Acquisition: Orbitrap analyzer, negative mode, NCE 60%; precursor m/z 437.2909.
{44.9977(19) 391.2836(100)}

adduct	[M+HCOO]-
neutral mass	392.2927
formula	C24H40O4
fragments	391.2836 C24H39O4-; 44.9977 CHO2-
np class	Terpenoids / Steroids / Cholane steroids
smiles	CC(CCC(=O)O)C1CCC2C3CC(O)C4CC(O)CCC4(C)C3CCC12C
name	Hyodeoxycholic acid
reported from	Mus musculus, Ginkgo biloba
